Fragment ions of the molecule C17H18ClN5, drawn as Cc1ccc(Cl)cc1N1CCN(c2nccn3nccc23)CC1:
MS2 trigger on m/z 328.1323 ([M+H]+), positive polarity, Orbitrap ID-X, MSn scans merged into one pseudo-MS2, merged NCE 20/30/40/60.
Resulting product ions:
**Dominant [over 30%]** 161.0821 [C8H9N4+]
**Intermediate [5 to 30%]** 107.0603; 134.0711; 187.0978 [C10H11N4+]; 328.1321 [C17H19ClN5+]
**Minor [up to 5%]** 56.0494 [C3H6N+]; 64.0181 [C4H2N+]; 66.0337 [C4H4N+]; 80.0494; 81.0446 [C4H5N2+]; 93.0446; 106.0399; 117.0572 [C8H7N+]; 133.0885 [C9H11N+]; 168.0574 [C9H11ClN+]; 194.0730 [C11H13ClN+]
